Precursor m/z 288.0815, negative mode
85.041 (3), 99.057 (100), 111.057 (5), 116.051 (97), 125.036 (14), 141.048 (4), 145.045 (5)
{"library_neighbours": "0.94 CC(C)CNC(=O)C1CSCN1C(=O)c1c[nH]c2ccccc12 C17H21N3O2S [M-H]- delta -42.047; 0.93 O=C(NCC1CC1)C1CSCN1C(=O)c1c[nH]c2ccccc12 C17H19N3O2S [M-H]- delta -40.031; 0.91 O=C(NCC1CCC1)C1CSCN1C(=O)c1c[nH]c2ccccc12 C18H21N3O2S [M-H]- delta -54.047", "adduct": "[M-H]-", "neutral_mass": "289.0885", "formula": "C14H15N3O2S", "precursor_ion": "C14H14N3O2S-", "fragments": "145.045 C5H9N2OS-; 125.036 C5H5N2O2-; 116.051 C8H6N-; 111.057 C5H7N2O-; 99.057 C4H7N2O-", "smiles": "CNC(=O)C1CSCN1C(=O)c1c[nH]c2ccccc12", "instrument": "Bruker timsTOF Pro 2", "collision_energy": "40 eV", "ccs": "166.7"}
